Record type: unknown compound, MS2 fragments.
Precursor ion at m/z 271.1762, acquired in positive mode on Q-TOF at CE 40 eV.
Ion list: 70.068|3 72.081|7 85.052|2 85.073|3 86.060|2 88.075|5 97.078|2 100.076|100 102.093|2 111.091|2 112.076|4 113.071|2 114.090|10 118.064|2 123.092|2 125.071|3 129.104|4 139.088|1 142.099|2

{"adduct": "[M+H]+", "precursor_ion": "C12H23N4O3+", "formula": "C12H22N4O3", "groups": "amide; lactam; secondary amine; tertiary amine; piperazine; morpholine", "smiles": "CN1CCOC(CNCC(=O)N2CCNC(=O)C2)C1"}
